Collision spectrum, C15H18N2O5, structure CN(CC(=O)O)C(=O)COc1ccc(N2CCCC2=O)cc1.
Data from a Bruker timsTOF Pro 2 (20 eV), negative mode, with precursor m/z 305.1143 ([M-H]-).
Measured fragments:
+++ (>30%): 176.072 [C10H10NO2-]
++ (5-30%): 188.072 [C11H10NO2-] 216.067 [C12H10NO3-] 305.115 [C15H17N2O5-]
